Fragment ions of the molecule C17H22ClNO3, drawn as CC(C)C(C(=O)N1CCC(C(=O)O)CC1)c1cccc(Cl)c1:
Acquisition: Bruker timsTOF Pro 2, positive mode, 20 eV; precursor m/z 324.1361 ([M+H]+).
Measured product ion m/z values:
- Dominant (30-100%): 324.137 [C17H23ClNO3+], 167.063 [C10H12Cl+], 130.087 [C6H12NO2+]
- Intermediate (5-30%): 125.016 [C7H6Cl+], 112.076 [C6H10NO+]
Collision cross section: 175.3
